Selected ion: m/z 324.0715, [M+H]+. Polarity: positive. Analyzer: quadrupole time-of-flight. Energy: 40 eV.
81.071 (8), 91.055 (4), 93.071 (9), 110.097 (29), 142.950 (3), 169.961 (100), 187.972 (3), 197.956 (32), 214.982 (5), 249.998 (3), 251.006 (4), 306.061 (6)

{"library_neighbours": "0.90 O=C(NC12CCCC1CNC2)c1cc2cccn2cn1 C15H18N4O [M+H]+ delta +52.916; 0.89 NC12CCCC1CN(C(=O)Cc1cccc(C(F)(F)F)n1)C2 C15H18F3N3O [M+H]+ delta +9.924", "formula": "C14H18BrN3O", "smiles": "C12CCCC1(N)CN(C(=O)c1nc(C)ccc1Br)C2"}
